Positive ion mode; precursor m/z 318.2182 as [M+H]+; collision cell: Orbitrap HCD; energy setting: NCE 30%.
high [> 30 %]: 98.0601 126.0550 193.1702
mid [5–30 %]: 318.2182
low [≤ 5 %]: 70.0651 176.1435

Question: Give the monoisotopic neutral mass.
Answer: 317.2103
Question: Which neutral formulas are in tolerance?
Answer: C18H27N3O2 (+1.9 ppm), C17H32ClNO2 (-3.9 ppm), C13H28ClN7 (+4.6 ppm); 7 CHNOPSFCl formulas within 5 ppm
Question: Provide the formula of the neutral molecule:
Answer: C18H27N3O2
Question: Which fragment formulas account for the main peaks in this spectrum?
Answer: 193.1702 C12H21N2+, 126.0550 C6H8NO2+, 98.0601 C5H8NO+
Question: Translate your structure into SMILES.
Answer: C1CCCCC12C1CCCCC1=NN2C(=O)CN1CCCC1=O
